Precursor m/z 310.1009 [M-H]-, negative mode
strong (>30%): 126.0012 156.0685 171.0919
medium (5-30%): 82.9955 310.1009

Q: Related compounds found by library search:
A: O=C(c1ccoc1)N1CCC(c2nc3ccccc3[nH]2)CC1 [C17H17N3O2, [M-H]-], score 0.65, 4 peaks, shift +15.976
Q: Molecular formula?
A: C17H17N3OS
Q: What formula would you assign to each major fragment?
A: 171.0919 C11H11N2-; 156.0685 C10H8N2-; 126.0012 C5H4NOS-
Q: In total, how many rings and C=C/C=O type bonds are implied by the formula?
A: 11
Q: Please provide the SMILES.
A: Cn1nccc1-c1ccc(CCNC(=O)c2ccsc2)cc1
Q: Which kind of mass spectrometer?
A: Orbitrap ID-X
Q: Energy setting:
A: NCE 20/30/60 merged
